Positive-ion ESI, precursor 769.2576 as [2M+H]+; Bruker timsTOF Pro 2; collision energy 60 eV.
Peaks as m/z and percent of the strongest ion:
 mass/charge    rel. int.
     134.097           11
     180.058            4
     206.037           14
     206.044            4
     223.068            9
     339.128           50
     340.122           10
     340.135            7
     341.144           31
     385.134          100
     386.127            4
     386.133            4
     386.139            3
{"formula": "C19H20N4O3S", "rdbe": "12", "smiles": "Cc1cc(C)cc(C(NC(=O)c2sc(-c3cnn(C)c3)nc2C)C(=O)O)c1", "name": "2-(3,5-dimethylphenyl)-2-{[4-methyl-2-(1-methyl-1H-pyrazol-4-yl)-1,3-thiazol-5-yl]formamido}acetic acid"}
